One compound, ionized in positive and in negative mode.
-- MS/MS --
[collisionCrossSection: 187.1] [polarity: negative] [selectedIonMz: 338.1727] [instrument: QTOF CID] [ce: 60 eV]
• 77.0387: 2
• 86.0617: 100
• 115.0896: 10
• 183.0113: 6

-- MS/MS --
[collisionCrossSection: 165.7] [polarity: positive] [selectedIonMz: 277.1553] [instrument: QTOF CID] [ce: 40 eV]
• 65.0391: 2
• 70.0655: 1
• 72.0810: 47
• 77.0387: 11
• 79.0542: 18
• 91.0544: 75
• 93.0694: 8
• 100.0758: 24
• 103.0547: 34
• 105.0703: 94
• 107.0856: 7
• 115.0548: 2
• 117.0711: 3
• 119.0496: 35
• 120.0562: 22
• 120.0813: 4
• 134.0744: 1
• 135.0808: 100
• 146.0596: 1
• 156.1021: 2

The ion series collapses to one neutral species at 293.1745 from 338.1727 as [M+HCOO]-; 293.1746 from 277.1553 as [M+H-NH3]+.
Molecular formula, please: C15H23N3O3. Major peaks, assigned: from the [M+HCOO]- precursor, 115.0896 C5H11N2O-; 86.0617 C4H8NO-. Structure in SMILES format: c1(COC)ccc(CNC(=O)NCC(C)(C)C(N)=O)cc1.
